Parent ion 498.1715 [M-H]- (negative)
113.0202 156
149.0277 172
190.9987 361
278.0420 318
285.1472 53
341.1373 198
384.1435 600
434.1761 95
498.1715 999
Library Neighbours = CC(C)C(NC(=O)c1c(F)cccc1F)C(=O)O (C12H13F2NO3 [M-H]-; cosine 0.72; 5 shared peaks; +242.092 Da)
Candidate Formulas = C27H31Cl2N3O2 (-1.1 ppm), C18H34F4NO6PS (+1.4 ppm), C17H34ClN7O4S2 (-2.9 ppm), C27H27F2NO6 (-3.7 ppm); 160 CHNOPSFCl formulas within 5 ppm
Formula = C27H27F2NO6
Precursor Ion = C27H26F2NO6-
Smiles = C(c1ccc(-c2c(OC)cc(COCC)cc2OC)cc1)C(NC(=O)c1c(F)cccc1F)C(=O)O
Name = Firategrast
Instrument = Orbitrap ID-X
Collision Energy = NCE 20
